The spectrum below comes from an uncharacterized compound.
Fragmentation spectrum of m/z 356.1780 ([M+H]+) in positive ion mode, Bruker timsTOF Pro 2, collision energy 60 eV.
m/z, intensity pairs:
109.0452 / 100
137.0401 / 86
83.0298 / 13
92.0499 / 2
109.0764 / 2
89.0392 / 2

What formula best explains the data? C20H22FN3O2
Tentative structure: C1C(C(=O)Nc2ccc(C)cn2)CCCN1C(=O)c1ccc(F)cc1C
Name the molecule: 1-(4-fluoro-2-methylbenzoyl)-N-(5-methylpyridin-2-yl)piperidine-3-carboxamide
